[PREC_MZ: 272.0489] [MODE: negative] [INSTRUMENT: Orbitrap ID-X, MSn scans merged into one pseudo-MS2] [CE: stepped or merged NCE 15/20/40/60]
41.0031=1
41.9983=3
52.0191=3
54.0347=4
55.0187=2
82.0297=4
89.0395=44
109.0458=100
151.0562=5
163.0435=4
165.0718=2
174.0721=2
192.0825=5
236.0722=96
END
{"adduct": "[M+Cl]-", "formula": "C12H12FNO3", "groups": "carboxylic acid; amide; benzene ring; aryl fluoride", "smiles": "Cc1cc(F)cc(C(=O)NC2(C(=O)O)CC2)c1"}
